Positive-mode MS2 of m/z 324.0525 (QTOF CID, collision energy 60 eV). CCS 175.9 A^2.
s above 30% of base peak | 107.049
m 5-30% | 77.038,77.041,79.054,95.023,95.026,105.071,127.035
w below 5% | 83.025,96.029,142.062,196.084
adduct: [M+Na]+
precursor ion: C12H15NNaO6S+
formula: C12H15NO6S
groups: carboxylic acid; sulfonamide; benzene ring
smiles: O=C(O)CCNS(=O)(=O)c1ccc2c(c1)OCCCO2
name: 3-(3,4-dihydro-2H-1,5-benzodioxepine-7-sulfonamido)propanoic acid
